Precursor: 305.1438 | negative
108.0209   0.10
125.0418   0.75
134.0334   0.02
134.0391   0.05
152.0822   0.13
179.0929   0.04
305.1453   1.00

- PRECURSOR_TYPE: [M-H]-
- Elemental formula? C15H22N4OS
- Annotate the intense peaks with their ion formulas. 179.0929 C8H11N4O-, 152.0822 C7H10N3O-, 125.0418 C7H9S-, 108.0209 C4H2N3O-
- Which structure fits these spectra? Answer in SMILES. CCc1sc(C(=O)Nc2cnn(CCN(C)C)c2)cc1C
- MS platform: Bruker timsTOF Pro 2
- CE: 20 eV
- Collision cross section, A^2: 188.2
